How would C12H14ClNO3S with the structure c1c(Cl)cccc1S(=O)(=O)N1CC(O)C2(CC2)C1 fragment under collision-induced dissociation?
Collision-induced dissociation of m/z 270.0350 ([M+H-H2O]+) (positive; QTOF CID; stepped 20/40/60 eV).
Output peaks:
mass <- c(74.0150, 75.0229, 78.0338, 84.9837, 93.0575, 94.0654, 111.0001, 139.0060, 158.9669, 174.9619, 270.0353)
i <- c(11, 32, 3, 3, 2, 51, 100, 4, 2, 19, 30)
annotation <- c("C6H2+", "C6H3+", "C5H4N+", NA, "C6H7N+", "C6H8N+", "C6H4Cl+", NA, "C6H4ClOS+", "C6H4ClO2S+", "C12H13ClNO2S+")
CCS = 154.3
